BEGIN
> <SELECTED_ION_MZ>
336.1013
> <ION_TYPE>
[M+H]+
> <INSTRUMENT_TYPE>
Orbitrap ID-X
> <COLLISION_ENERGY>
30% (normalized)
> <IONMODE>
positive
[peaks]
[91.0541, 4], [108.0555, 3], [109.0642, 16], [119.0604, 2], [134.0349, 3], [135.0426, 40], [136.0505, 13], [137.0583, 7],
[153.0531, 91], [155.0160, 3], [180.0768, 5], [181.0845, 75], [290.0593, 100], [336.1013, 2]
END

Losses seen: C2H6O (ethanol) to 290.0593
From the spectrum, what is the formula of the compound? C15H17N3O4S
Elucidated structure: CCOC(=O)c1cnn2c1N(S(=O)(=O)c1cccc(C)c1)CC2
